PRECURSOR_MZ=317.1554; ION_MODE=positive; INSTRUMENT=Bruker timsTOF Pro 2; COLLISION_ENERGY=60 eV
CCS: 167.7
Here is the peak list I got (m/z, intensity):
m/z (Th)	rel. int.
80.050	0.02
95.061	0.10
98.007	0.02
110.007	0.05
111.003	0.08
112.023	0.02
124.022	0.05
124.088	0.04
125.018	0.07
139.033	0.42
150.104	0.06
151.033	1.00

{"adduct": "[M+H]+", "formula": "C15H20N6S", "name": "2-ethyl-N-({6-methylimidazo[2,1-b][1,3]thiazol-5-yl}methyl)-5H,6H,7H,8H-[1,2,4]triazolo[1,5-a]pyridin-6-amine", "smiles": "CCc1nc2n(n1)CC(NCc1c(C)nc3sccn13)CC2"}
